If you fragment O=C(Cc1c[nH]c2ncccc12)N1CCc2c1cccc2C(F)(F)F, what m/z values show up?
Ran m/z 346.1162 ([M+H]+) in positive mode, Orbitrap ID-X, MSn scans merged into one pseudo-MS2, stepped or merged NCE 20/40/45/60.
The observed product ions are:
Strong, > 30 %: 131.0603 346.1158
Medium, 5–30 %: 51.0229 78.0338 95.0491 96.0443 104.0494 132.0681 133.0759 159.0552
Weak, ≤ 5 %: 77.0385 122.0599
